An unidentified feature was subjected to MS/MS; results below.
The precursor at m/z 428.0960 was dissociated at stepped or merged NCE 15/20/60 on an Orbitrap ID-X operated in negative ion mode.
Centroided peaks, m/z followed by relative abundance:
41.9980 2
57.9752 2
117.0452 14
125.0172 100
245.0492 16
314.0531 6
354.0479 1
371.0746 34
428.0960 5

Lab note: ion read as [M-H]-, so M = 428.0960 + 1.0073 = 429.1033 Da.
With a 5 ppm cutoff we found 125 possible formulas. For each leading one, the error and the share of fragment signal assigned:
C15H17F2N7O4S +0.5 ppm, 100%
C16H21FN5O4PS -0.7 ppm, 100%
C20H20ClN5O2S +1.5 ppm, 100%
C14H24FN3O7S2 -1.6 ppm, 100%
C18H19N7O2S2 -2.1 ppm, 100%
Parsimony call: C18H19N7O2S2 (-2.1 ppm, RDBE 13) beats C15H17F2N7O4S, which covers the fragments equally but needs more heteroatom kinds.
Candidate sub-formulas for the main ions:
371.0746 C16H15N6OS2-, loss of C2H3NO
314.0531 C14H12N5S2-, loss of C4H6N2O2
245.0492 C11H9N4OS-, loss of C7H9N3OS
125.0172 C5H5N2S-, loss of C13H13N5O2S
Give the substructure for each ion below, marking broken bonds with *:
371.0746 *NC(=O)CSc1nnc(CSc2ccc(C)nn2)n1-c1ccccc1
314.0531 *Sc1nnc(CSc2ccc(C)nn2)n1-c1ccccc1
245.0492 *Cc1nnc(SCC(=O)N*)n1-c1ccccc1
125.0172 *Sc1ccc(C)nn1
Spectrum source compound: CNC(=O)NC(=O)CSc1nnc(CSc2ccc(C)nn2)n1-c1ccccc1, C18H19N7O2S2.
Similar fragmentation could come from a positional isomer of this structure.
